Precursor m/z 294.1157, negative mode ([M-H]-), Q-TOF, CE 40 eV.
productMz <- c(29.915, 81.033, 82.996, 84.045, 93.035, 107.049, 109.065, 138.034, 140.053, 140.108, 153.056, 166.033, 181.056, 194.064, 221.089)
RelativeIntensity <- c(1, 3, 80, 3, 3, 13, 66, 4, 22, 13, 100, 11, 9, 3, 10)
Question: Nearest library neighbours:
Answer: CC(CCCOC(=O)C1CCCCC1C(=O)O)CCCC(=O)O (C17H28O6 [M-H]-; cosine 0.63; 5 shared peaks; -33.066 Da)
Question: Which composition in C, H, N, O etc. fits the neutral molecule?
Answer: C15H21NO3S
Question: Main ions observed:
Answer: 153.056 C8H9O3-; 109.065 C7H9O-; 82.996 C4H3S-
Question: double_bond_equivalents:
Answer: 6
Question: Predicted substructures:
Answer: carboxylic acid, amide, thiophene
Question: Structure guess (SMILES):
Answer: CC(c1cccs1)N(C)C(=O)C1CCCC(C(=O)O)C1
Question: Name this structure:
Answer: 3-{methyl[1-(thiophen-2-yl)ethyl]carbamoyl}cyclohexane-1-carboxylic acid
